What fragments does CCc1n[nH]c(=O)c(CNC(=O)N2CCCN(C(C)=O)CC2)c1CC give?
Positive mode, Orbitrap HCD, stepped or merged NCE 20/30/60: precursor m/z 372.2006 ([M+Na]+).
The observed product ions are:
55.0176 [197] [C3H3O+], 70.0648 [192] [C4H8N+], 123.0235 [73]
126.0544 [79] [C6H8NO2+], 135.0436 [177], 154.0493 [254]
165.0995 [475] [C7H14N2NaO+], 178.0856 [61], 207.0223 [75]
230.0896 [399] [C10H13N3NaO2+], 249.0542 [48], 274.1549 [75] [C15H20N3O2+]
372.2005 [999] [C17H27N5NaO3+]
